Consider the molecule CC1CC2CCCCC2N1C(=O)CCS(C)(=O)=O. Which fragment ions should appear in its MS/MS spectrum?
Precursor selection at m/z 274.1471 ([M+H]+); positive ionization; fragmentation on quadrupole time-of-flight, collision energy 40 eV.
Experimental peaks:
{[81.070,0.837] <C6H9+> | [98.061,0.133] <C5H8NO+> | [123.118,0.321] <C9H15+> | [135.012,0.187] <C4H7O3S+> | [138.128,0.345] <C9H16N+> | [140.144,0.232] <C9H18N+> | [194.155,1.000] <C12H20NO+>}
Ion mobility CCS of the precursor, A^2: 162.6
